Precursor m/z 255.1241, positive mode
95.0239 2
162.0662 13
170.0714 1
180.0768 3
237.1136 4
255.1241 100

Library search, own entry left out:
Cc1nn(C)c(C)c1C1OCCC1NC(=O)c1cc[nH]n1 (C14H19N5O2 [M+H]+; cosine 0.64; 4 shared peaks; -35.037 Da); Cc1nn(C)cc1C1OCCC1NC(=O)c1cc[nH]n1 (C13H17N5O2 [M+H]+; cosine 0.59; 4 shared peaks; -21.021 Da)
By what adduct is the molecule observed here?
[M+H]+
Anyone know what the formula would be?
C14H14N4O
Annotate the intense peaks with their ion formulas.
237.1136 C14H13N4+; 162.0662 C8H8N3O+
Present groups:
amide; benzene ring; pyrimidine
Please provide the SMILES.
Nc1nc(C2CC2)ncc1C(=O)Nc1ccccc1
MS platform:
Orbitrap ID-X
Collision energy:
NCE 20%
